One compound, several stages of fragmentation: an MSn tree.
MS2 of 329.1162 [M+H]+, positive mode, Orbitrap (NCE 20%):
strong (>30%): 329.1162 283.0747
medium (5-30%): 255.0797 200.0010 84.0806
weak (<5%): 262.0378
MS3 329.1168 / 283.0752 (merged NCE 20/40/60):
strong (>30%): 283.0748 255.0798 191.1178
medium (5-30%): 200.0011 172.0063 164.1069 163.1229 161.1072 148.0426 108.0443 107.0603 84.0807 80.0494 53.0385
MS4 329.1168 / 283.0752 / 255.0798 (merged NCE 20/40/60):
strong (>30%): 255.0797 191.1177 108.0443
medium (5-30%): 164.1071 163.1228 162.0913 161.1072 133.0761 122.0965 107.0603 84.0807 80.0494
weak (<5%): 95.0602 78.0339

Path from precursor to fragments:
C14H21N2O5S+, minus C2H6O gives C12H15N2O4S+, minus CO gives C11H15N2O3S+
Neutral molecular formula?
C14H20N2O5S
Annotated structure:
O=C(Cn1cc(S(=O)(=O)N2CCCCC2)ccc1=O)OCC
Identify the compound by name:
ETHYL 2-[2-OXO-5-(PIPERIDINE-1-SULFONYL)-1,2-DIHYDROPYRIDIN-1-YL]ACETATE
